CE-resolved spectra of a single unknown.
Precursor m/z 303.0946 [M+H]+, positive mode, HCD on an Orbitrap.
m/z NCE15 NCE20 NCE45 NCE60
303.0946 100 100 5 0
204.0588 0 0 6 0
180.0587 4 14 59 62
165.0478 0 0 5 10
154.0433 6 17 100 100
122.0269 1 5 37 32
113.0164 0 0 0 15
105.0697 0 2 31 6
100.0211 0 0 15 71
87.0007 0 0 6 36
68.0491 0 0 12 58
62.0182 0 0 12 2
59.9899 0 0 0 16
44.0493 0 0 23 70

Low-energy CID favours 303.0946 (C11H19N4O2S2+), whereas high-energy CID favours 154.0433 (C6H8N3S+).
Molecular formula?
C11H18N4O2S2
Output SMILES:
CN(CC1CN(c2nc(C3CC3)ns2)C1)S(C)(=O)=O
